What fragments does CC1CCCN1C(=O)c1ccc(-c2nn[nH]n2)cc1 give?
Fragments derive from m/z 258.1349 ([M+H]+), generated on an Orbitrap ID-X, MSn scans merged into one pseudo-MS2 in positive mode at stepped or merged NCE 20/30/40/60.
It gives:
high | 63.023,90.034,145.040,230.129
mid | 64.018,69.070,86.096,89.038,117.045,130.029,135.055,215.118,258.135
low | 75.023,120.044,130.040
